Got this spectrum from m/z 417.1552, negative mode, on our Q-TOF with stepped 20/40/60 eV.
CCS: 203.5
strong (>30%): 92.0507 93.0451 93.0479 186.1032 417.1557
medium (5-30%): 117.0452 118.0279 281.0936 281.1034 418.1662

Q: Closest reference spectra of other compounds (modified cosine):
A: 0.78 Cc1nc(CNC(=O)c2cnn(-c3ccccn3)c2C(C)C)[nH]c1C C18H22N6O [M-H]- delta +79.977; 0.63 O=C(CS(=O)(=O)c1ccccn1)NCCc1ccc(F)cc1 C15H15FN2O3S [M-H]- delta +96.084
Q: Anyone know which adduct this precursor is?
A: [M-H]-
Q: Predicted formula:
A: C21H21F3N4O2
Q: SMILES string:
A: CC(C)c1c(C(=O)NCc2cccc(OCC(F)(F)F)c2)cnn1-c1ccccn1
